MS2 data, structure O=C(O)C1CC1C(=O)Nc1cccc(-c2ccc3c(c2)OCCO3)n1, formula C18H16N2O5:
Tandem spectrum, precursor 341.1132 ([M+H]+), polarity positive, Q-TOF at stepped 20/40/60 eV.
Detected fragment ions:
```
341.1145/100 C18H17N2O5+
323.1039/5 C18H15N2O4+
269.0928/22 C15H13N2O3+
230.0913/9
229.0977/37 C13H13N2O2+
213.0692/9
212.0712/25 C13H10NO2+
173.0715/19 C10H9N2O+
156.0449/8 C10H6NO+
145.0768/5 C9H9N2+
140.0502/9 C10H6N+
113.0240/5 C5H5O3+
```
Ion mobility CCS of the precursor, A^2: 186.3
